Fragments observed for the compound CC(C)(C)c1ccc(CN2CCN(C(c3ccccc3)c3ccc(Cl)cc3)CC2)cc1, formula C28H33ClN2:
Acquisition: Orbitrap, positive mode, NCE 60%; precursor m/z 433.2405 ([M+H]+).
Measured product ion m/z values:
201.047[42]
193.076[2]
183.081[6]
166.078[100]
165.070[37]
